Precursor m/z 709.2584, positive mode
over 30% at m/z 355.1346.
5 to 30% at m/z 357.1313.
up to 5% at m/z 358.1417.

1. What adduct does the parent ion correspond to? [2M+H]+
2. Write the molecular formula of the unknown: C17H18N6OS
3. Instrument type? Bruker timsTOF Pro 2
4. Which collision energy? 20 eV
5. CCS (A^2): 258.9
